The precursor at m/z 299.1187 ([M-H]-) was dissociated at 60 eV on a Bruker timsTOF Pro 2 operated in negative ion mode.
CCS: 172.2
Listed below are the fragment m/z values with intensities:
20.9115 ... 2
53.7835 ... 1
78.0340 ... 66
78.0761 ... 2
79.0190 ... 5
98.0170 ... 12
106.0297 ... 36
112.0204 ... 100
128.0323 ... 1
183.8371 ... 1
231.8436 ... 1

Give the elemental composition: C17H17FN2O2. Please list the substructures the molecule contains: amide, benzene ring, pyridine, aryl fluoride. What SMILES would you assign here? O=C(Cn1cc(F)ccc1=O)NC(c1ccccc1)C1CC1.
